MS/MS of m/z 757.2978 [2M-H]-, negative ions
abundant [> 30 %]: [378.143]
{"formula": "C19H20F3N3O2", "instrument": "Bruker timsTOF Pro 2", "collision_energy": "40 eV", "ccs": "280.5"}
